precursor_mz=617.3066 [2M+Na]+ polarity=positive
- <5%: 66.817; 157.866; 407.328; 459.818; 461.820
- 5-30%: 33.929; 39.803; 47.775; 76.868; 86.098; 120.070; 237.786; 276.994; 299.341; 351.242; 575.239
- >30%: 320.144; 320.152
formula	C16H19N5O
smiles	CCc1ncc(NC(=O)N(Cc2ccccn2)C2CC2)cn1
name	1-cyclopropyl-3-(2-ethylpyrimidin-5-yl)-1-[(pyridin-2-yl)methyl]urea
instrument	Bruker timsTOF Pro 2
collision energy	40 eV
ccs	228.7
